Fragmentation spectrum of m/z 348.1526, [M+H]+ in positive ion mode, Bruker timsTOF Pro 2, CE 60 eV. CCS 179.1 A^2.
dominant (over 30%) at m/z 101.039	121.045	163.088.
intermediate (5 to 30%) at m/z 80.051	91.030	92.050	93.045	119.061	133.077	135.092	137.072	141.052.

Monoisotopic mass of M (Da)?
347.1445
Which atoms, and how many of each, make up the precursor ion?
C18H20F2N3O2+
Product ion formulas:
141.052 C8H7F2+, 135.092 C8H11N2+, 121.045 C8H6F+, 101.039 C8H5+, 93.045 C5H5N2+
Give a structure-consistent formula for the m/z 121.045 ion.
C8H6F+
Q: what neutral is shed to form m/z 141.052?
C10H13N3O2
Formula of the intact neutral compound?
C18H19F2N3O2
Equivalents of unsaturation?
10
Which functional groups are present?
amide; aniline nitrogen; benzene ring; pyridine; morpholine; aryl fluoride
Structure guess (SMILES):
O=C(NCCc1cc(F)ccc1F)c1cc(N2CCOCC2)ccn1
